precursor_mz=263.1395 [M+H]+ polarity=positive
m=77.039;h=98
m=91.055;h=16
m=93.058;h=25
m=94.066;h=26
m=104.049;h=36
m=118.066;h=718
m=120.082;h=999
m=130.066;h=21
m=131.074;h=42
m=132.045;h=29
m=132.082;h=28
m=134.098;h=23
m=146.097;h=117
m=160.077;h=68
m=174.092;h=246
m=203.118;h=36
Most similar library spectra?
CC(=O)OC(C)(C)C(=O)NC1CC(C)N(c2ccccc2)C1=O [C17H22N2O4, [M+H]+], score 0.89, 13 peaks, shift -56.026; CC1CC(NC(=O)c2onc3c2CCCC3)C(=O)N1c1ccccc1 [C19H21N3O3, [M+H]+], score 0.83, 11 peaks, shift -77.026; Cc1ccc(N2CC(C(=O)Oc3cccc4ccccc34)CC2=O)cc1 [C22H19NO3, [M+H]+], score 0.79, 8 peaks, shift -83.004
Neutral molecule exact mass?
262.1317
Top-ranked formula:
C14H18N2O3
Which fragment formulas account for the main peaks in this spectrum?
174.092 C11H12NO+, 120.082 C8H10N+, 118.066 C8H8N+
Any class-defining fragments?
77.039 = phenyl
Notes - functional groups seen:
amide, lactam, methoxy, benzene ring
SMILES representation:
COCC(=O)NC1CC(C)N(c2ccccc2)C1=O
Which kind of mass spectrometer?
Bruker timsTOF Pro 2
Collision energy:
40 eV
Collision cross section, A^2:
159.3
